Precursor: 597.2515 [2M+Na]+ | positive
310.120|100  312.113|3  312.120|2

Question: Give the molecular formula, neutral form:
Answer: C12H21N3O3S
Question: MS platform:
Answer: Bruker timsTOF Pro 2
Question: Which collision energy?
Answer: 20 eV
Question: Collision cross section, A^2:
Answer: 244.9
